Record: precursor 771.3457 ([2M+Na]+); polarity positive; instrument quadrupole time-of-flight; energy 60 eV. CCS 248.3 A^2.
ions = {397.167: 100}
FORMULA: C19H26N4O2S
FRAGMENTS: 397.167 C19H26N4NaO2S+
